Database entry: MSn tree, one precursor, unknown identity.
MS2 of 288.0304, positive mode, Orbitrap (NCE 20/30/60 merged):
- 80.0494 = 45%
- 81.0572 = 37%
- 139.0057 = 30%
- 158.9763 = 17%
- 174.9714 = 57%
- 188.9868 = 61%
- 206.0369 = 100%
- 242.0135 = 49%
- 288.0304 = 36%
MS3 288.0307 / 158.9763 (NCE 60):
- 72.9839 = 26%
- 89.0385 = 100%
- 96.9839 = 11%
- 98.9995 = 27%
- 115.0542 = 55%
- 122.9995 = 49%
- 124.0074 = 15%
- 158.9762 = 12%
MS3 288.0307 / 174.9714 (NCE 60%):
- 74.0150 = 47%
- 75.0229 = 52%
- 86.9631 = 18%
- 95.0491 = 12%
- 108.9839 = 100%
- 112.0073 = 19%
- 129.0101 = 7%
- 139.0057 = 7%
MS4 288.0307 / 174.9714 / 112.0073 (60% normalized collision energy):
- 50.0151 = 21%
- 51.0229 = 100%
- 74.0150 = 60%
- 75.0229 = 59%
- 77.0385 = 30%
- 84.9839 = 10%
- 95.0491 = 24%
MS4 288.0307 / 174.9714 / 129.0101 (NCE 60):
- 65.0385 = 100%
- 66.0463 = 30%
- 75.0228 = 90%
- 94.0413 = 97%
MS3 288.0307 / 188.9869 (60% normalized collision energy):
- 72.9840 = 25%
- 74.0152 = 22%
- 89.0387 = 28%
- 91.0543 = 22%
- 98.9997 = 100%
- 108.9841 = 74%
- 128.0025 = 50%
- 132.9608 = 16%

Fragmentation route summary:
C11H12Cl2N3O2+, minus C4H7N3O2 gives C7H5Cl2+
C11H12Cl2N3O2+, minus C4H7N3O gives C7H5Cl2O+, minus CClO gives C6H5Cl+
C11H12Cl2N3O2+, minus C3H5N3O gives C8H7Cl2O+
adduct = [M+H]+
formula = C11H11Cl2N3O2
smiles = OCc1cn(CCOc2c(Cl)cccc2Cl)nn1
